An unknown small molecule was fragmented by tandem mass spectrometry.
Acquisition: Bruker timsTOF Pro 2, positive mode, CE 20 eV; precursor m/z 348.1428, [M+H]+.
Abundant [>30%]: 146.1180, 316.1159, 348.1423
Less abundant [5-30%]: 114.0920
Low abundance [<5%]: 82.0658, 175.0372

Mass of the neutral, [M+H]+ basis: 348.1428 - 1.0073 = 347.1355 Da
Elemental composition C16H20F3NO4 (+3.1 ppm, RDBE 6), picked from 65 formulas within 10 ppm.
Fragment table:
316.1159 C15H17F3NO3+, loss of methanol (CH4O)
146.1180 C7H16NO2+, loss of C9H5F3O2
114.0920 C6H12NO+, loss of C10H9F3O3
Fragmentation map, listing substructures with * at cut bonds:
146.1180 *N1CC(OC)CC1COC
Answer: C16H20F3NO4, COCC1CC(OC)CN1C(=O)Cc1ccc(OC(F)(F)F)cc1
Isomers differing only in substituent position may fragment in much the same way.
